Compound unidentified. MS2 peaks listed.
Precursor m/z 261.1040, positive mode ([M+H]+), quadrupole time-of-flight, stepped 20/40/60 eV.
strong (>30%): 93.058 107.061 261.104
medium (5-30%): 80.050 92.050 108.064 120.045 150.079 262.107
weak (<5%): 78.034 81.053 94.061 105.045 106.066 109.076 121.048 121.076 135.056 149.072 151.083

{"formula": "C14H13FN2O2", "smiles": "O=C(COc1ccc(F)cc1)NCc1cccnc1", "name": "2-(4-fluorophenoxy)-N-[(pyridin-3-yl)methyl]acetamide"}
